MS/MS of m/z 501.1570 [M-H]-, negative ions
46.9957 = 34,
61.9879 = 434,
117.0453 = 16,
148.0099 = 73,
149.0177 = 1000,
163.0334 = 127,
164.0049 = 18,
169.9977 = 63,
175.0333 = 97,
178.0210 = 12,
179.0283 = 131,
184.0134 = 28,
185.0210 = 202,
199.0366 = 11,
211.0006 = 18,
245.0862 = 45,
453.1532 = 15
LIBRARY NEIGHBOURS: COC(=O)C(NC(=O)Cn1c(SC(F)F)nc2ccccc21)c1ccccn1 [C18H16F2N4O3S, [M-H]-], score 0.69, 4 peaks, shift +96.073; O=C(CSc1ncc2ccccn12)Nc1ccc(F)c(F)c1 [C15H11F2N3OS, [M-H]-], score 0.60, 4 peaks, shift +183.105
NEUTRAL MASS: 502.1643
FORMULA: C23H30N6OS3
CLASS: Amino acids, peptides, and analogues
SMILES: CSc1cc(C)nc(SC)c1NC(=O)CN1CCN(CCSc2nc3ccccc3[nH]2)CC1
INSTRUMENT: Orbitrap ID-X
COLLISION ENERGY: NCE 45%
